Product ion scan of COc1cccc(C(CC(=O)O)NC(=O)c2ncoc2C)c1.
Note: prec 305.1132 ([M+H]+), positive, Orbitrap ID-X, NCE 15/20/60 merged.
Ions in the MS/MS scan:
**abundant [above 30% of base peak]** 109.0649 [C7H9O+] / 127.0501 [C5H7N2O2+] / 128.0344 / 137.0597 [C8H9O2+]
**less abundant [5-30%]** 68.0131 [C3H2NO+] / 94.0414 [C6H6O+] / 110.0238 [C5H4NO2+] / 179.0706 [C10H11O3+] / 245.0918 [C13H13N2O3+]
**low abundance [below 5%]** 95.0493 [C6H7O+] / 161.0600 [C10H9O2+] / 305.1157
